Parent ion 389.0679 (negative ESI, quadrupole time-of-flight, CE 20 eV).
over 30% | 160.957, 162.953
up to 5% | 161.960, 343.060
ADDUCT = [M+HCOO]-
FORMULA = C15H18Cl2N2O3
SMILES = CN1CC(NC(=O)CCOc2cc(Cl)cc(Cl)c2)CCC1=O
